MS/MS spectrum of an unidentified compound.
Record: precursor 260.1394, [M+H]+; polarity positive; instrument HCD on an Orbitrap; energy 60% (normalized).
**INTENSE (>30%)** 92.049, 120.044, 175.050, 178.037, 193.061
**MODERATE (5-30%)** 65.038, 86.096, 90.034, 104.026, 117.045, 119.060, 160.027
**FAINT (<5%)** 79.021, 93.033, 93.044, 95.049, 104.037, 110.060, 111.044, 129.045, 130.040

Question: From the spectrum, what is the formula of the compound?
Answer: C14H17N3O2
Question: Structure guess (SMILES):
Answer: C1CCCN(C(=O)c2n[nH]c3c(OC)cccc23)C1
